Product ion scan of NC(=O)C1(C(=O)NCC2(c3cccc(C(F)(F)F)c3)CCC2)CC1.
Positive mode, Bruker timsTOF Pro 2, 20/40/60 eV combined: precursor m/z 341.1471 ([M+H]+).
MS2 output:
97.0285:156[C5H5O2+] 114.0551:152[C5H8NO2+] 159.0423:999[C8H6F3+] 190.1033:121 211.0735:157[C12H10F3+] 213.0890:160[C12H12F3+] 324.1208:574[C17H17F3NO2+] 341.1475:265[C17H20F3N2O2+]
Collision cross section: 174.4
